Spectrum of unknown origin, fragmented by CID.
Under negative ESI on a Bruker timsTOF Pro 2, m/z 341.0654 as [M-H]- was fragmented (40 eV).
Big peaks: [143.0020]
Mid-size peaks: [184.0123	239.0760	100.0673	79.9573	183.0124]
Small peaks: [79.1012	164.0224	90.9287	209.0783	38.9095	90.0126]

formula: C14H16ClFN4OS
smiles: O=C(NCC1CC(F)CN1Cc1nccs1)c1cc(Cl)c[nH]1
